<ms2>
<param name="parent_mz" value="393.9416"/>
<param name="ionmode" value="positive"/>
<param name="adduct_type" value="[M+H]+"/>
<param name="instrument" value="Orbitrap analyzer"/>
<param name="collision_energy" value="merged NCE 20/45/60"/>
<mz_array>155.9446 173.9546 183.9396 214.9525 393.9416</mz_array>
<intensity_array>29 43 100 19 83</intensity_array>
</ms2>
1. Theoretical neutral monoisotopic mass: 392.9338
2. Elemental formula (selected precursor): C15H10BrClN3OS+
3. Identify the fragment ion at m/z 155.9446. C5H3BrN+
4. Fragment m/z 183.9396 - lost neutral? C9H7ClN2S
5. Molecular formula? C15H9BrClN3OS
6. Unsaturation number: 12
7. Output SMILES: O=C(Nc1nc(-c2ccc(Cl)cc2)cs1)c1cncc(Br)c1
